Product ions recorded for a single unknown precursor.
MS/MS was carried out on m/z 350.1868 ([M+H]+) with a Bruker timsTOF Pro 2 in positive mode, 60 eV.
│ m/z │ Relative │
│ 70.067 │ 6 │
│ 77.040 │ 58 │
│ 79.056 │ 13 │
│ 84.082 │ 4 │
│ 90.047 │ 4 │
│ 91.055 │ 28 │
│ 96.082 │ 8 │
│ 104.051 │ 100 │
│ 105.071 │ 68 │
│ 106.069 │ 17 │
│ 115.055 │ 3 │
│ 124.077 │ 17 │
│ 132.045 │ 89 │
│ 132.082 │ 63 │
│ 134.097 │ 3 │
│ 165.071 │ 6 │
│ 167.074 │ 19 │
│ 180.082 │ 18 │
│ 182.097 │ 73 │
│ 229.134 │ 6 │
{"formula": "C21H23N3O2", "smiles": "C=CCN1CCC(NC(C(=O)Nc2ccccc2)c2ccccc2)C1=O"}
